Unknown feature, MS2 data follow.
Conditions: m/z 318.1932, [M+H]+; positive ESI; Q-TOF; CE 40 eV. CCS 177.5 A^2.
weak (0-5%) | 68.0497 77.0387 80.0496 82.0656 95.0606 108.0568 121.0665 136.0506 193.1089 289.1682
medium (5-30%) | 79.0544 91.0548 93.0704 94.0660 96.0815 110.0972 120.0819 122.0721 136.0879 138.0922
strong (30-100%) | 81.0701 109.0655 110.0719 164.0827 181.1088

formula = C16H23N5O2
rdbe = 8
name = N-[1-(1-methyl-1H-pyrazol-4-yl)-2-oxopyrrolidin-3-yl]-6-azaspiro[2.5]octane-1-carboxamide
smiles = Cn1cc(N2CCC(NC(=O)C3CC34CCNCC4)C2=O)cn1
